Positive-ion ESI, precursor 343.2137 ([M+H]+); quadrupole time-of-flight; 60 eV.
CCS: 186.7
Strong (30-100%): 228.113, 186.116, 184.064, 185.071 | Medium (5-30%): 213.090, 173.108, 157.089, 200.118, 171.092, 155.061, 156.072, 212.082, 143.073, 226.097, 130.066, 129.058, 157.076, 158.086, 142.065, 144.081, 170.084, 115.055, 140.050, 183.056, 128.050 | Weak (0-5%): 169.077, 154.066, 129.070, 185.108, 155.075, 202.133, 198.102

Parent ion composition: C19H27N4O2+. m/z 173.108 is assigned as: C11H13N2+. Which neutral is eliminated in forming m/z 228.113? C6H13NO. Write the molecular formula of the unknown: C19H26N4O2. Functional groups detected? aniline nitrogen, urea, benzene ring, pyridine. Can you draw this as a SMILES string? CC(NC(=O)NCc1cc(N(C)C)nc2ccccc12)C1CCCO1.
